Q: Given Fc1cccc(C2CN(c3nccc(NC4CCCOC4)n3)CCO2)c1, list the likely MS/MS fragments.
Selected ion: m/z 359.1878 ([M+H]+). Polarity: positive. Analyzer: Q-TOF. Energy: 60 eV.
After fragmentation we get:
  94.041: 27
  95.061: 21
  135.067: 65
  137.083: 100
  147.064: 19
  219.125: 31
  229.089: 37 [C12H10FN4+]
  231.105: 41 [C12H12FN4+]
Collision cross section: 191.2
